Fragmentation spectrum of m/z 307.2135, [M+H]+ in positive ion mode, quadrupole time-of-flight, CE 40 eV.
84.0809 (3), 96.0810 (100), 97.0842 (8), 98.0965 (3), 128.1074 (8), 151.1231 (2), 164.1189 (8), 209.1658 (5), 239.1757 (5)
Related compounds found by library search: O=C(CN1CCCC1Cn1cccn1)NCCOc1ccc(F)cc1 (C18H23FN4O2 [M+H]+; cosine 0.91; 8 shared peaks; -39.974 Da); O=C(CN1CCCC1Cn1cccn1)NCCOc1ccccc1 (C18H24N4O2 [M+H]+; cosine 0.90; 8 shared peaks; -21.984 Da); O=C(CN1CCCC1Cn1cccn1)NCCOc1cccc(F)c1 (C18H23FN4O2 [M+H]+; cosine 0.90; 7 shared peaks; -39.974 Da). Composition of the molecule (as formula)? C16H26N4O2. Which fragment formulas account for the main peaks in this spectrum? 239.1757 C13H23N2O2+, 209.1658 C12H21N2O+, 164.1189 C9H14N3+, 128.1074 C7H14NO+, 96.0810 C6H10N+, 84.0809 C5H10N+. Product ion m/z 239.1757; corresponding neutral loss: C3H4N2. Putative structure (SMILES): CC1CN(C(=O)CN2CCCC2Cn2cccn2)CC(C)O1.
